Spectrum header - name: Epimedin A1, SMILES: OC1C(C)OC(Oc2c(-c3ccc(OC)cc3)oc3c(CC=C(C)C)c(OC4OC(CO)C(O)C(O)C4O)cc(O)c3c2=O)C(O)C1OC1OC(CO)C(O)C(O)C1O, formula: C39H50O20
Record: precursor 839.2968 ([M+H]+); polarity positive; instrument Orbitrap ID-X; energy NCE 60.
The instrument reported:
57.0331 3
61.0279 4
69.0330 9
71.0486 3
73.0280 2
81.0330 4
85.0278 29
97.0278 9
127.0381 2
313.0707 100
369.1327 8
